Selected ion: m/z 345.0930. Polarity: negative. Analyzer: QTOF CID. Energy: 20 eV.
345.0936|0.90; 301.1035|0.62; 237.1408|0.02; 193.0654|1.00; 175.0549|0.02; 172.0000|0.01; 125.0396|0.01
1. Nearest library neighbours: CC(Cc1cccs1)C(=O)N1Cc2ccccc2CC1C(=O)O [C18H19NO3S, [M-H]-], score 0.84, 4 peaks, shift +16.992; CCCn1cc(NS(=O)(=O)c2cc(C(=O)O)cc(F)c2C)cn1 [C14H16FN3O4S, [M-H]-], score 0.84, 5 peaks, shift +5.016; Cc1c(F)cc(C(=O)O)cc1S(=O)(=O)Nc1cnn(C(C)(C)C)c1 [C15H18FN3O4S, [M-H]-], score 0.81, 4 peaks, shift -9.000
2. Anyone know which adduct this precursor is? [M-H]-
3. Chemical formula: C14H19FN2O5S
4. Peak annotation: 301.1035 C13H18FN2O3S-, 193.0654 C6H13N2O3S-
5. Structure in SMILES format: Cc1c(F)cc(C(=O)O)cc1S(=O)(=O)NCC1CN(C)CCO1
